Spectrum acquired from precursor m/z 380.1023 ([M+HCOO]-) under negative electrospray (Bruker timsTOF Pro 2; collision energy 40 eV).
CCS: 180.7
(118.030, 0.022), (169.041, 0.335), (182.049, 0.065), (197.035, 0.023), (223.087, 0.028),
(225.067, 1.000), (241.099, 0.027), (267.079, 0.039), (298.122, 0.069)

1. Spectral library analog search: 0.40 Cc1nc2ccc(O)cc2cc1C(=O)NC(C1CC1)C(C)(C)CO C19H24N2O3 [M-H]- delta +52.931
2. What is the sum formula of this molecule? C16H18ClN3O3
3. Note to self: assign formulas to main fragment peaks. 298.122 C16H16N3O3-; 225.067 C13H9N2O2-; 169.041 C10H5N2O-
4. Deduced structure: C(#N)c1ccc(Cl)c(C(=O)N2CCCC(O)(CC(=O)NC)C2)c1
